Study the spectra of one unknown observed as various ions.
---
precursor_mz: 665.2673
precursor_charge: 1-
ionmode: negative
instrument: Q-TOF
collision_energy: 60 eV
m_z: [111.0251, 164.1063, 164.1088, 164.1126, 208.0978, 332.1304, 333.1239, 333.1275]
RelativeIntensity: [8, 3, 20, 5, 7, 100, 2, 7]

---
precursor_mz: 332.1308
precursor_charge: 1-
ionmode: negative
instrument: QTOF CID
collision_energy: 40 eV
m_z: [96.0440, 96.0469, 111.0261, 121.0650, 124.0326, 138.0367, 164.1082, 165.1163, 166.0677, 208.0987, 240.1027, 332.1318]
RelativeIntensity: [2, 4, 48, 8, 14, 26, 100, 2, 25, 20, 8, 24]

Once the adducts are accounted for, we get 333.1373 from 665.2673 as [2M-H]-; 333.1381 from 332.1308 as [M-H]-.
1. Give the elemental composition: C18H20FNO4
2. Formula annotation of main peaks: from the [2M-H]- precursor, 332.1304 C18H19FNO4-, 208.0978 C11H14NO3-, 111.0251 C6H4FO-
3. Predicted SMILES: O=C(O)C12CCC(C(=O)N3CCOc4cccc(F)c4C3)(CC1)C2
